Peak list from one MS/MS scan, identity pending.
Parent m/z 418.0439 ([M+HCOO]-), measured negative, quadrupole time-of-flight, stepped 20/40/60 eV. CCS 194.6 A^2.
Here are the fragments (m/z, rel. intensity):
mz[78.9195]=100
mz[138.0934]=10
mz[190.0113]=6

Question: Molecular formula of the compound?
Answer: C14H20BrN3O2S
Question: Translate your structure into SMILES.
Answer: CC(C)(C)N1CC(NC(=O)NCc2ccsc2Br)CC1=O
